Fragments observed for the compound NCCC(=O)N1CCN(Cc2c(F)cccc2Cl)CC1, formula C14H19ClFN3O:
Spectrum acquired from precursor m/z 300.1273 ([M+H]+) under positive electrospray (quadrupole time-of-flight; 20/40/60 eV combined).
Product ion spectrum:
MAJOR, 30-100%: [300.128, 283.101, 229.090, 143.006]
MODERATE, 5-30%: [85.076]
